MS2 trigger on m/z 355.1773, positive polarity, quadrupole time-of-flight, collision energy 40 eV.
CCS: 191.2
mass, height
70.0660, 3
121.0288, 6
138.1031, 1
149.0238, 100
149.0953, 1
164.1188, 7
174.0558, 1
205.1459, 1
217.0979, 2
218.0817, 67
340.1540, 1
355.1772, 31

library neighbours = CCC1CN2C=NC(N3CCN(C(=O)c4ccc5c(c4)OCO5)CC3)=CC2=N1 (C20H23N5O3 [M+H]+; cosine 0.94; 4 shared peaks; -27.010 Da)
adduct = [M+H]+
neutral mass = 354.1692
candidate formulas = C13H28Cl2N6O (-0.4 ppm), C16H29ClF2N2S (-2.2 ppm), C19H22N4O3 (+2.4 ppm), C14H31ClN4S2 (+6.1 ppm), C24H22N2O (-9.0 ppm); 52 CHNOPSFCl formulas within 10 ppm
formula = C19H22N4O3
rdbe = 11
groups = amide, benzene ring, piperazine, pyrimidine
smiles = CC(C)c1cc(N2CCN(C(=O)c3ccc4c(c3)OCO4)CC2)ncn1
